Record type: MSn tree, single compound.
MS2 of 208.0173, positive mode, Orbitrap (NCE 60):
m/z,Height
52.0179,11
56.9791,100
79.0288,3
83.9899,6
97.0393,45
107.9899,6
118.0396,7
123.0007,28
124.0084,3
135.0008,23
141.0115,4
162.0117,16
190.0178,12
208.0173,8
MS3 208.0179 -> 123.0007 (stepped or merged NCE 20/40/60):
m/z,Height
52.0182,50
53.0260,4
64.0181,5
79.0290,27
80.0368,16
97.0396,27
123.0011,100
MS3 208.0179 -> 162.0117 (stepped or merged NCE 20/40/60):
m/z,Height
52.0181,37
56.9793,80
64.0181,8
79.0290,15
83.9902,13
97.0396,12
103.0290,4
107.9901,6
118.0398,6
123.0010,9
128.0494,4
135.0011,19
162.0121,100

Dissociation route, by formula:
C8H6N3O2S+ -(CH2O2)-> C7H4N3S+
Ion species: [M+H]+. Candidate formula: C8H5N3O2S. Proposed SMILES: n1ccncc1-c1nc(C(=O)O)cs1.
